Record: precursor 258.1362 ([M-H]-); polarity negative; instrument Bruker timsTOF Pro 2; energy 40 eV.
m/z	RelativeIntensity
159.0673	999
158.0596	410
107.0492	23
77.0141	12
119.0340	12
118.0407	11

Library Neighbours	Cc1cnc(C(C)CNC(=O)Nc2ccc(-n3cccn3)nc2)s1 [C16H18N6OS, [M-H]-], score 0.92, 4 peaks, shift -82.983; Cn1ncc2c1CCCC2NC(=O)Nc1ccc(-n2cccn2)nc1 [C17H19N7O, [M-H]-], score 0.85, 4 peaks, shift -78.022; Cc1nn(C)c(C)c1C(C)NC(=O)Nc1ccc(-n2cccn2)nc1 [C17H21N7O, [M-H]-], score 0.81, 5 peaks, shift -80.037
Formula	C13H17N5O
Rdbe	8
Smiles	n1cccn1-c1ccc(NC(=O)NCC(C)C)cn1
